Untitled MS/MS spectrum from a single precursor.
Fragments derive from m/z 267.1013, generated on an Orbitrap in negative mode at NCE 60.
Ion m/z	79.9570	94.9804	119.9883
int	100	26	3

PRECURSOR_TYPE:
[M-H]-
The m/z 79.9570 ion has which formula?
O3S-
Going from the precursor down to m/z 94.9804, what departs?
C8H16N2O2
Assigned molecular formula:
C9H20N2O5S
Class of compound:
Organoheterocyclic compounds > Diazinanes > Piperazines
Proper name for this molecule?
HEPPSO
Elucidated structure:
OS(=O)(=O)CC(O)CN1CCN(CCO)CC1
